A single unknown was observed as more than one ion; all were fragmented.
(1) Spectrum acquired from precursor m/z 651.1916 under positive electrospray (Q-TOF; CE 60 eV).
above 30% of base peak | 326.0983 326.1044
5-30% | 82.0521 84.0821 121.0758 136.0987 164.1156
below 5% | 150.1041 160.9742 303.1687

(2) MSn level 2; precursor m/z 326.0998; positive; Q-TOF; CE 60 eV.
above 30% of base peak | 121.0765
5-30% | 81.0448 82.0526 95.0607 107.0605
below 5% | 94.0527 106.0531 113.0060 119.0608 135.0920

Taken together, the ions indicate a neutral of 325.0922 from 651.1916 as [2M+H]+; 325.0925 from 326.0998 as [M+H]+.
1. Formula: C14H19N3O2S2
2. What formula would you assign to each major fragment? from the [M+H]+ precursor, 121.0765 C7H9N2+, 107.0605 C6H7N2+, 95.0607 C5H7N2+, 82.0526 C4H6N2+, 81.0448 C4H5N2+
3. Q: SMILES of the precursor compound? Cc1ccc(S(=O)(=O)N(C)CC2CCc3nccn3C2)s1
